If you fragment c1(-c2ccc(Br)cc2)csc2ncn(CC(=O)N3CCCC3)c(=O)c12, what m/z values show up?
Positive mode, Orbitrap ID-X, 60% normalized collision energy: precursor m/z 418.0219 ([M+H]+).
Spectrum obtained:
72.081, 266
84.081, 399
171.026, 117
185.029, 163
201.024, 115
210.025, 856
212.040, 191
240.035, 1000
